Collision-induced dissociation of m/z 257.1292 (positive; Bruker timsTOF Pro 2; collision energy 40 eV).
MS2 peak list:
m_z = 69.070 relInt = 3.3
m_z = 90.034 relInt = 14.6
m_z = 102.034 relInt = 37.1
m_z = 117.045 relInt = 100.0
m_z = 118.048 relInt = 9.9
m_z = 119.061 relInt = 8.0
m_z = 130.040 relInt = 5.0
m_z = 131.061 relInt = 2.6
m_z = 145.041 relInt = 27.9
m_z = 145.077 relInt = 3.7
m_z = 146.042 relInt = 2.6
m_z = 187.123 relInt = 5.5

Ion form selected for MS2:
[M+H-H2O]+
Give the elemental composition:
C15H18N2O3
Top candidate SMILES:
CCC(CC)(CC(=O)Nc1cccc(C#N)c1)C(=O)O
